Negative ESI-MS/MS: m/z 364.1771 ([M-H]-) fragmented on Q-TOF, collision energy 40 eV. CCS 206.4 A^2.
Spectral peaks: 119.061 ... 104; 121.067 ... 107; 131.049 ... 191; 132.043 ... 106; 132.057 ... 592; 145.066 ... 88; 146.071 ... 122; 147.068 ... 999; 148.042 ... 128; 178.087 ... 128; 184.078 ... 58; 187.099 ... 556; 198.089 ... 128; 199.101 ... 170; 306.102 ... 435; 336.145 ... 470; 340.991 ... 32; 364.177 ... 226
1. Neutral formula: C20H23N5O2
2. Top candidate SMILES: CCOc1cccc(C(=O)N2CCC(Nc3ccc4nc(C)cn4n3)C2)c1
